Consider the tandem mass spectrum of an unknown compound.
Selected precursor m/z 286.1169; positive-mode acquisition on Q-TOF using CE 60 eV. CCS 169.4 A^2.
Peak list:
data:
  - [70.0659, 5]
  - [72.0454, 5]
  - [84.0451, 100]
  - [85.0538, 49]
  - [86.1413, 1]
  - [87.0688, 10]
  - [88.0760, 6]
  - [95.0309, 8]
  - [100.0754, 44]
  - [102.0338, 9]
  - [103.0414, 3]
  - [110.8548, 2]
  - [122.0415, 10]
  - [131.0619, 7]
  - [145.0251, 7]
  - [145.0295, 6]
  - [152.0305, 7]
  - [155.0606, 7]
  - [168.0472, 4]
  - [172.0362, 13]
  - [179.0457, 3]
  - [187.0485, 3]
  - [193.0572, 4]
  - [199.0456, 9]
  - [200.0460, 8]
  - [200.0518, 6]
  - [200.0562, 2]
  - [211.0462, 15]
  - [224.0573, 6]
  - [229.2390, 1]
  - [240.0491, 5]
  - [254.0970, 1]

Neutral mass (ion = [M+H-CH3OH]+): 286.1169 + 31.0189 = 317.1358 Da.
Accurate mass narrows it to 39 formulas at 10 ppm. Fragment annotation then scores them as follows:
C9H24N3O7P +2.1 ppm, 73%
C14H18F3N3O2 +2.3 ppm, 81%
C11H19N5O6 +7.3 ppm, 74%
Most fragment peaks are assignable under C14H18F3N3O2, so it is kept (+2.3 ppm, RDBE 6).
My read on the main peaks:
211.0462 C10H6F3N2+, loss of C3H9NO
199.0456 C9H6F3N2+, loss of C4H9NO
155.0606 C10H7N2+, loss of C3H8F3NO
152.0305 C8H4F2N+, loss of C5H11FN2O
102.0338 C7H4N+, loss of C6H11F3N2O
100.0754 C5H10NO+, loss of C8H5F3N2
87.0688 C4H9NO+, loss of C9H6F3N2
85.0538 C4H7NO+, loss of C9H8F3N2
84.0451 C4H6NO+, loss of C9H9F3N2
Candidate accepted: COC(CN(C)Cc1nc2cc(C(F)(F)F)ccc2[nH]1)OC, C14H18F3N3O2.
